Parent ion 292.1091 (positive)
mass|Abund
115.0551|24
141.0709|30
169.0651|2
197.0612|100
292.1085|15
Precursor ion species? [M+H]+. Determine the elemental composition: C17H13N3O2. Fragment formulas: 197.0612 C13H9O2+, 141.0709 C11H9+. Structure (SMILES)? c1ccccc1Oc1ccc(C(=O)Nc2ncccn2)cc1. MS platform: Bruker timsTOF Pro 2. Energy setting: stepped 20/40/60 eV. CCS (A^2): 171.8.
